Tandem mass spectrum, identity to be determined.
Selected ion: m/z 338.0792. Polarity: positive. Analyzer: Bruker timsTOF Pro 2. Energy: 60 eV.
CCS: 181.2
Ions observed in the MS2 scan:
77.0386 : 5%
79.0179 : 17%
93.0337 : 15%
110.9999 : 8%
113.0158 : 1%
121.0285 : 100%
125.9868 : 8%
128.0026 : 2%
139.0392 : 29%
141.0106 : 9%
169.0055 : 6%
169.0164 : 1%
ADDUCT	[M+H]+
FORMULA	C16H16ClNO5
SMILES	COc1cc(C(=O)N(C)Cc2cc(C(=O)O)c(C)o2)ccc1Cl
